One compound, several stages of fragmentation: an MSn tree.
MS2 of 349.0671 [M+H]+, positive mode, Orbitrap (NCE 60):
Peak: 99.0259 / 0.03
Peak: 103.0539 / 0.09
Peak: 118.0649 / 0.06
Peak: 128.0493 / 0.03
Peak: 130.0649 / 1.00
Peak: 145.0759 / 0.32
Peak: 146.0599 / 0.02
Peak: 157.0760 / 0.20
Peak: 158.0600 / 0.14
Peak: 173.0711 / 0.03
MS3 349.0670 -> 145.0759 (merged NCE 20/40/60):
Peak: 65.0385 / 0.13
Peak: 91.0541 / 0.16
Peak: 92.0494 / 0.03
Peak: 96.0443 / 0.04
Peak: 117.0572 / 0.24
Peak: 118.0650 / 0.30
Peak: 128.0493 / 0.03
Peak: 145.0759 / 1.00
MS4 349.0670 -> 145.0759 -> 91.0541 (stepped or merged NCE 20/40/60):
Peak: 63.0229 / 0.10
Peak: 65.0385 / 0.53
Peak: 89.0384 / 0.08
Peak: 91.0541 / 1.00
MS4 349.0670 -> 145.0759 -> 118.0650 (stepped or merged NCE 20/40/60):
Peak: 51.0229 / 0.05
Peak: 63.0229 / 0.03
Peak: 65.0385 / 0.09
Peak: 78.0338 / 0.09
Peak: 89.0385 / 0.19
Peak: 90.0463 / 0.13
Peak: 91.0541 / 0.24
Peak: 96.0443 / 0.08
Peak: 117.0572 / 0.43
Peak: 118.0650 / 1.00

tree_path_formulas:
C16H17N2O3S2+ -(C7H8O3S2)-> C9H9N2+ -(C2H2N2)-> C7H7+
C16H17N2O3S2+ -(C7H8O3S2)-> C9H9N2+ -(CHN)-> C8H8N+
Question: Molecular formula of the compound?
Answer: C16H16N2O3S2
Question: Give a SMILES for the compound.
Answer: CCc1ccc(S(=O)(=O)NCc2cccnc2-c2ccco2)s1
